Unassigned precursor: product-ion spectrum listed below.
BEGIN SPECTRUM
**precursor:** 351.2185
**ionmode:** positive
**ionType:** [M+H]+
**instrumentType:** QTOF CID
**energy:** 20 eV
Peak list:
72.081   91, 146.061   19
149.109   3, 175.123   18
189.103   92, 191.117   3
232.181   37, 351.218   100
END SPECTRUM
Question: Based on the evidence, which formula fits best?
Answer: C21H26N4O
Question: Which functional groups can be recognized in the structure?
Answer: tertiary amine; benzene ring; pyridine; pyrrolidine
Question: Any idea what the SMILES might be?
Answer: CC(c1nc2ccccc2o1)N(C)CC1CCN(C)C1c1cccnc1
